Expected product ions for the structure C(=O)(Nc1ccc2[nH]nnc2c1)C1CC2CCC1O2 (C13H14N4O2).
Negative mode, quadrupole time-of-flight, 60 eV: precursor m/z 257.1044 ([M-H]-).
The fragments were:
ions = [(164.072, 99), (164.068, 29), (159.030, 39, "C7H3N4O-"), (140.071, 32, "C7H10NO2-"), (133.053, 30, "C6H5N4-"), (132.044, 999), (131.025, 155), (104.039, 359), (88.021, 64, "C6H2N-"), (64.020, 34, "C4H2N-")]
